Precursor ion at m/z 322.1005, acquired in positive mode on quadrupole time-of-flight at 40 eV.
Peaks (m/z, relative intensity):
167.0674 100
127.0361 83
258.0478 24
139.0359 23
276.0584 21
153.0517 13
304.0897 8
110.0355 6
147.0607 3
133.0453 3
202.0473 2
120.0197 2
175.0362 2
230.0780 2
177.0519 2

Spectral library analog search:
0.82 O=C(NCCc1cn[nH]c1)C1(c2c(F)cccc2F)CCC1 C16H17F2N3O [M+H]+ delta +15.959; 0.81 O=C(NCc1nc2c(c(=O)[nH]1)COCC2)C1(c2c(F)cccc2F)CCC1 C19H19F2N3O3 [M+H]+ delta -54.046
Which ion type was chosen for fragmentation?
[M+H]+
Candidate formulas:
C15H13F2N3O3 (+2.3 ppm), C9H15F4N3O5 (-4.9 ppm), C12H17F2N3O3S (-8.2 ppm), C10H11F4N7O (-9.0 ppm); 63 CHNOPSFCl formulas within 10 ppm
Based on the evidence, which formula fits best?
C15H13F2N3O3
Substructure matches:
carboxylic acid; amide; benzene ring; pyrazole; aryl fluoride
Resolved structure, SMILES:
n1[nH]c(C(=O)O)cc1NC(=O)C1(c2c(F)cccc2F)CCC1
